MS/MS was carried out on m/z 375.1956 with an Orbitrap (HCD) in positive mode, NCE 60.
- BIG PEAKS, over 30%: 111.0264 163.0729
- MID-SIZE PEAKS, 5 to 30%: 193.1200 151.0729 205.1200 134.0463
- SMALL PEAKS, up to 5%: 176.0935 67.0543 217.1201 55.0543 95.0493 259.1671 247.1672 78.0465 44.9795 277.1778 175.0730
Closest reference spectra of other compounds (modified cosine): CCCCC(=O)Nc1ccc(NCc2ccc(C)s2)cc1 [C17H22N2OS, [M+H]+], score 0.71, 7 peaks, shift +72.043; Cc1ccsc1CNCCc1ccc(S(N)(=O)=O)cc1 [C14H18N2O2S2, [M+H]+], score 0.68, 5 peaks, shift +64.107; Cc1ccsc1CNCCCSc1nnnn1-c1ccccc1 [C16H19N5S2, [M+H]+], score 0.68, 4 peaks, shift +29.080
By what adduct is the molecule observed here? [M+H]+
State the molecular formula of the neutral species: C18H26N6OS
Note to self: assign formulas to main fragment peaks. 205.1200 C9H13N6+, 193.1200 C8H13N6+, 111.0264 C6H7S+
Propose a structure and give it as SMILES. CCCn1cnc2c(NCc3ccc(C)s3)nc(NC(CC)CO)nc21
Compound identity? GV-58
